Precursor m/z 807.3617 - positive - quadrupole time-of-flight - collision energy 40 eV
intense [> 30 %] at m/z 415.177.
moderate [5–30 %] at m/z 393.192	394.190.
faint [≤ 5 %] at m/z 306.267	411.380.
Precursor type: [2M+Na]+. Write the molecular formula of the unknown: C22H24N4O3.
